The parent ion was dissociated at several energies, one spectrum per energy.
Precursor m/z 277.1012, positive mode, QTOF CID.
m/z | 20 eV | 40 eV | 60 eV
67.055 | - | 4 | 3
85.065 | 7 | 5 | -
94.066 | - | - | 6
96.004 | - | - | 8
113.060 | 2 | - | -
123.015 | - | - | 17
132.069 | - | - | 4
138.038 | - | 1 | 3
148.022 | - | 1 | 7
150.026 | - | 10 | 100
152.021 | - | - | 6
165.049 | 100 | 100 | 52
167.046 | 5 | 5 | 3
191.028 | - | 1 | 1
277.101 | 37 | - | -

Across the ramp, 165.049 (C8H9N2S+) is the base peak at the low end and 150.026 (C7H6N2S+) at the high end.
Adduct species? [M+H]+. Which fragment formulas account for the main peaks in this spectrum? 165.049 C8H9N2S+; 150.026 C7H6N2S+. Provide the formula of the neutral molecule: C14H16N2O2S. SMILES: Cn1c(=NC(=O)C2CCOCC2)sc2ccccc21.
